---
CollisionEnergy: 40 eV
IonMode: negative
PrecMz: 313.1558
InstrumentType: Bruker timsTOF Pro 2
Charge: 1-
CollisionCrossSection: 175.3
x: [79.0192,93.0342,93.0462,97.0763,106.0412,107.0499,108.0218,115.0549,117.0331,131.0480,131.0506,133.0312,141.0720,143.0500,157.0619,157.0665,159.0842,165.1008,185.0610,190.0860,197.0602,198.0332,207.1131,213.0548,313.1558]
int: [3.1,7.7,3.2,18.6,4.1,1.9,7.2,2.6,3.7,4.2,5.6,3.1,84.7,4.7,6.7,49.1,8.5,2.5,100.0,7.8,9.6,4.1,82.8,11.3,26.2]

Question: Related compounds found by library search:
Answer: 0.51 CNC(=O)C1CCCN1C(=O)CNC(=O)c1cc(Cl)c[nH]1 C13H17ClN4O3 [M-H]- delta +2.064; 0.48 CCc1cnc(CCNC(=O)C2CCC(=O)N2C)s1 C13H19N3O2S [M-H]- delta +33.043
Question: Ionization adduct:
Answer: [M-H]-
Question: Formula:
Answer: C18H22N2O3
Question: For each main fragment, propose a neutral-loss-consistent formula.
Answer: 213.0548 C13H9O3-; 207.1131 C11H15N2O2-; 197.0602 C13H9O2-; 190.0860 C11H12NO2-; 185.0610 C12H9O2-; 157.0665 C11H9O-; 141.0720 C11H9-; 97.0763 C5H9N2-
Question: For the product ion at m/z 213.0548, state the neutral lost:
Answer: C5H12N2
Question: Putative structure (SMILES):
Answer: Cc1oc(C(=O)N2CCCC(N)C2)cc1COc1ccccc1
